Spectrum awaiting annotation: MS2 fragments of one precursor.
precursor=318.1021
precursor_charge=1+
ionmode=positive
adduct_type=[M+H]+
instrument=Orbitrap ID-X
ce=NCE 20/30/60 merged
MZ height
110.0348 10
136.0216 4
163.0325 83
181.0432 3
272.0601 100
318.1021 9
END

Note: [M+H]+ assumed; M = 318.1021 - 1.0073 = 317.0948 Da.
Mass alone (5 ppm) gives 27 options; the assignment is C14H15N5O2S, error +0.6 ppm, RDBE 10.
Sub-formulas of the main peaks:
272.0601 C12H10N5OS+, loss of ethanol (C2H6O)
163.0325 C8H7N2S+, loss of C6H9N3O2
110.0348 C4H4N3O+, loss of C10H12N2OS
Fragment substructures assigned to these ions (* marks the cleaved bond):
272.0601 *C(=O)c1cnn(-c2ncnc3sc(C)c(C)c23)c1N
163.0325 *c1ncnc2sc(C)c(C)c12
110.0348 *C(=O)c1cnn(*)c1N
The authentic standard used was ethyl 5-amino-1-(5,6-dimethylthieno[2,3-d]pyrimidin-4-yl)-1H-pyrazole-4-carboxylate, C14H15N5O2S, SMILES CCOC(=O)c1cnn(-c2ncnc3sc(C)c(C)c23)c1N.
